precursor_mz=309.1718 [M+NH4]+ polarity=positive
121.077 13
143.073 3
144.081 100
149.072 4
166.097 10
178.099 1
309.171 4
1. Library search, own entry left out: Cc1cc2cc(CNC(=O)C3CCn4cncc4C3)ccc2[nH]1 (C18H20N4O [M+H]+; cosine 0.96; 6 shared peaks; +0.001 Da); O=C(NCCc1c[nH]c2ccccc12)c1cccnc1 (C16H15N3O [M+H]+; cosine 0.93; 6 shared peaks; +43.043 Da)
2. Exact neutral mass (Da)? 291.1383
3. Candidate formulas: C15H18FN3O2 (-1.1 ppm), C10H19ClFN7 (+1.8 ppm), C18H17N3O (+2.8 ppm), C13H23FNO3P (-6.8 ppm), C14H23ClFNO2 (-7.4 ppm); 20 CHNOPSFCl formulas within 10 ppm
4. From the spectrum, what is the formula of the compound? C15H18FN3O2
5. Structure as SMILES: Cn1nc(C(=O)NCC(C)(C)c2cccc(F)c2)cc1O
6. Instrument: Bruker timsTOF Pro 2
7. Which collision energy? 40 eV
8. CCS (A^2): 174.4
